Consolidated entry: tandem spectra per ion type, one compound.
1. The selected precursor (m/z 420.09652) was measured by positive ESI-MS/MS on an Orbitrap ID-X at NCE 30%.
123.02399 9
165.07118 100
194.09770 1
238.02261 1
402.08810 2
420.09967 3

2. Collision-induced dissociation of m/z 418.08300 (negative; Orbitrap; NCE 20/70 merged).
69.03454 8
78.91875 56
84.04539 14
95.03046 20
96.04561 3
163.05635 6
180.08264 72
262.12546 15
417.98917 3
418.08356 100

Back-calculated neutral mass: 419.0892 from 420.09652 as [M+H]+, 419.0903 from 418.08300 as [M-H]-.
{"formula": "C21H23BrFNO2", "fragments": "from the [M+H]+ precursor, 165.07118 C10H10FO+, 123.02399 C7H4FO+", "class": "Carbonyl compounds", "name": "bromperidol", "smiles": "O=C(CCCN1CCC(O)(c2ccc(Br)cc2)CC1)c1ccc(F)cc1"}
